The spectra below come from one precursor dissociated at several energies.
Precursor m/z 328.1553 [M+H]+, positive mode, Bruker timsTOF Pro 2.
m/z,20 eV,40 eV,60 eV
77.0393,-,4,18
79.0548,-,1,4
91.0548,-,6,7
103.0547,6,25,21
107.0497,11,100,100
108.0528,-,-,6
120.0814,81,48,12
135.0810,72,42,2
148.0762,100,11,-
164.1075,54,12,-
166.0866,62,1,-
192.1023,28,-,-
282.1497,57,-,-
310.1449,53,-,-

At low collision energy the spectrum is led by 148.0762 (C9H10NO+); at high energy, 107.0497 (C7H7O+) takes over.
FRAGMENTS: 310.1449 C19H20NO3+; 282.1497 C18H20NO2+; 192.1023 C11H14NO2+; 166.0866 C9H12NO2+; 164.1075 C10H14NO+; 148.0762 C9H10NO+; 135.0810 C9H11O+; 120.0814 C8H10N+
FORMULA: C19H21NO4
SMILES: CCOc1ccc(CC(=O)NCC(C(=O)O)c2ccccc2)cc1
